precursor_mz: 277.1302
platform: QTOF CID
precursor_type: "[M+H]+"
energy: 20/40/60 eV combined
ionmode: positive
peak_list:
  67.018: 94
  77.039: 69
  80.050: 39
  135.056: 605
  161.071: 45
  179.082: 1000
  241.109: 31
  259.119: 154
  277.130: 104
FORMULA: C13H16N4O3
NEUTRAL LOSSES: H2O (water) to 259.119; H4O2 (two waters) to 241.109
SMILES: CC1Cc2c(C(=O)NCc3ccon3)n[nH]c2C(C)O1
